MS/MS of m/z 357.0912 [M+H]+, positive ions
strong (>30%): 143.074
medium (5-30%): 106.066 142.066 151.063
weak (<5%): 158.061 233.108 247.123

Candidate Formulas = C18H16N2O4S (+2.4 ppm), C17H19Cl2FN2O (-5.4 ppm), C13H22FO6PS (-5.5 ppm); 128 CHNOPSFCl formulas within 10 ppm
Formula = C18H16N2O4S
Precursor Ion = C18H17N2O4S+
Fragments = 151.063 C8H9NO2+; 143.074 C10H9N+; 142.066 C10H8N+; 106.066 C7H8N+
Smiles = c1(CC(=O)O)ccc(NS(=O)(=O)c2c(C)ccc3ncccc23)cc1
Name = 2-[4-(6-methylquinoline-5-sulfonamido)phenyl]acetic acid
Instrument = Bruker timsTOF Pro 2
Collision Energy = 40 eV
Ccs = 171.5
